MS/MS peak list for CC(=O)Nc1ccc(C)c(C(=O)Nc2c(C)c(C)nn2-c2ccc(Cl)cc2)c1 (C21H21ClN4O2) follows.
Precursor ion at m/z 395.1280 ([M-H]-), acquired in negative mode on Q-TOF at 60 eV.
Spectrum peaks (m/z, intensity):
104.0508=13% C7H6N-;106.0664=100% C7H8N-;120.0569=8% C6H6N3-;
126.0124=9%;126.9961=6%;131.0618=6% C8H7N2-;
132.0464=9% C8H6NO-;136.0513=6% C6H6N3O-;146.0604=10% C9H8NO-;
147.0696=23%;148.0768=40% C9H10NO-;151.0073=12%;
173.0723=8% C10H9N2O-;175.0084=6%;183.0576=6%;
203.9975=8%;219.0335=22% C11H8ClN2O-;220.0648=9% C11H11ClN3-;
231.0225=12%;246.0439=10% C12H9ClN3O-
CCS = 201.1
